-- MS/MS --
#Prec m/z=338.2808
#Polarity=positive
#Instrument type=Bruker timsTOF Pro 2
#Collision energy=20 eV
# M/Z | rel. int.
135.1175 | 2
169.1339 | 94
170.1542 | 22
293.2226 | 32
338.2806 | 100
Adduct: [M+H]+
Neutral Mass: 337.2729
Formula: C19H35N3O2
Precursor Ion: C19H36N3O2+
Groups: alcohol; tertiary amine; urea; pyrrolidine
Smiles: CN(C)C1CCCC(NC(=O)N2CC(O)CC2C2CCCCC2)C1
